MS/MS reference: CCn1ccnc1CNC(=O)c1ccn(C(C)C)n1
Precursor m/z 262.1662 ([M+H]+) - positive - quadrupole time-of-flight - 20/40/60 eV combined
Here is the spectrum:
81.0455 0.22 | 95.0247 0.17 | 97.0768 0.04 | 109.0770 1.00
137.0719 0.07 | 262.1666 0.58
